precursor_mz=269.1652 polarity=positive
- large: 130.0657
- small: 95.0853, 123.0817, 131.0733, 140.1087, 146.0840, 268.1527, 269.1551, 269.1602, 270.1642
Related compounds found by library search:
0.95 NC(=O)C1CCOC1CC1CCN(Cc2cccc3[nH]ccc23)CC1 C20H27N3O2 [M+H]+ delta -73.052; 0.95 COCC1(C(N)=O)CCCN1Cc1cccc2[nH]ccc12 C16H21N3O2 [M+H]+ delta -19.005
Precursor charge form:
[M+H]+
Exact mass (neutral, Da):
268.1576
Which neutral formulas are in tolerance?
C9H22ClFN6 (+0.3 ppm), C17H20N2O (+1.3 ppm), C7H18F2N8O (+2.8 ppm); 14 CHNOPSFCl formulas within 10 ppm
Molecular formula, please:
C17H20N2O
What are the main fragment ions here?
140.1087 C8H14NO+; 130.0657 C9H8N+; 123.0817 C8H11O+
Which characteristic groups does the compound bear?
amide; benzene ring; indole
Deduced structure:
O=C(NCc1cc2ccccc2[nH]1)C1CC2CCC1C2
Instrument:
Bruker timsTOF Pro 2
CE:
20 eV
Collision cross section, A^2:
166.4
